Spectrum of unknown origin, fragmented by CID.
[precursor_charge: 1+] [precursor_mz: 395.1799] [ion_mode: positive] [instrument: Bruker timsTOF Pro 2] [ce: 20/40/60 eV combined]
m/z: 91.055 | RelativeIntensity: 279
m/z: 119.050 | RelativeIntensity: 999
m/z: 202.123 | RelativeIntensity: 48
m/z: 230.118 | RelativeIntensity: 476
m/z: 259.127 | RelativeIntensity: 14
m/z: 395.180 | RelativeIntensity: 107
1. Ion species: [M+H]+
2. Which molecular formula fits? C23H26N2O2S
3. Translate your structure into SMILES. C=CCSc1ccccc1NC(=O)C1CCCN(C(=O)c2ccc(C)cc2)C1
